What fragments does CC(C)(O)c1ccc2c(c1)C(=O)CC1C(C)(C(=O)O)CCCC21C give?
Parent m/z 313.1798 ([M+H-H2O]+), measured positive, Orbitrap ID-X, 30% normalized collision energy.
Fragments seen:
121.0648; 51 / 145.0647; 48 / 147.0441; 283 / 149.0596; 59 / 159.0804; 163 / 185.0965; 999 / 197.0963; 122 / 211.1122; 158 / 267.1754; 157 / 313.1812; 296
